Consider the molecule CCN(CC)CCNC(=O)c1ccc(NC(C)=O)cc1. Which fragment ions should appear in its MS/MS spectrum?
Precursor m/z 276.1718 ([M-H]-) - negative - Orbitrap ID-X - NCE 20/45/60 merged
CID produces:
over 30%: 276.171. 5 to 30%: 92.050, 189.066, 133.053, 234.160, 134.060, 147.056. up to 5%: 147.068, 122.024.
